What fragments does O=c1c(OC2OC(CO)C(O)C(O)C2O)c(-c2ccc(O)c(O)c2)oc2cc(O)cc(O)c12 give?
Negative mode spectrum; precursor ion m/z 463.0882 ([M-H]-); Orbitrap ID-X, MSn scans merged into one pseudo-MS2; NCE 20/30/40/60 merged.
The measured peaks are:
• 63.0239 / 7
• 65.0032 / 11
• 107.0139 / 11
• 108.0217 / 7
• 121.0295 / 8
• 148.0166 / 6
• 151.0037 / 33
• 178.9984 / 7
• 199.0396 / 7
• 227.0343 / 6
• 243.0289 / 14
• 255.0288 / 34
• 271.0236 / 69
• 300.0258 / 100
• 301.0337 / 55
• 463.0859 / 39
